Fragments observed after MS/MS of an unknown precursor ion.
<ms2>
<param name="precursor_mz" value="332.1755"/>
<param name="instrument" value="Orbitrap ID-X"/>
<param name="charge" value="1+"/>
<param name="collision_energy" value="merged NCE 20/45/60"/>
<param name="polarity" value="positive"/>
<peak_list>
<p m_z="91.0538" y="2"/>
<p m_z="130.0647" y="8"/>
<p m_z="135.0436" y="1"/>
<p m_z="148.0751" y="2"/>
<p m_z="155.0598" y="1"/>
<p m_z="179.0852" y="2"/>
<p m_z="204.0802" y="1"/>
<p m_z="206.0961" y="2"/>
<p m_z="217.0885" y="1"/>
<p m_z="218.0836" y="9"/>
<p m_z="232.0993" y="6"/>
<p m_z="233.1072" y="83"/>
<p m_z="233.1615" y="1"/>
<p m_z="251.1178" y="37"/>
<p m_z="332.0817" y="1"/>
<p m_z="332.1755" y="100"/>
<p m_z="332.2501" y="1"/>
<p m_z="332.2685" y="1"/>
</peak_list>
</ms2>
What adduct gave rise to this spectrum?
[M+H]+
What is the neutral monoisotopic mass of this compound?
331.1685
What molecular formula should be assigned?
C21H21N3O
What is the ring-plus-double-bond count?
13
Groups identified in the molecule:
amide; aniline nitrogen; benzene ring; pyridine; pyrrolidine
Enter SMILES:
Cc1ccc2nc(C(=O)N3CCCC3)cc(Nc3ccccc3)c2c1
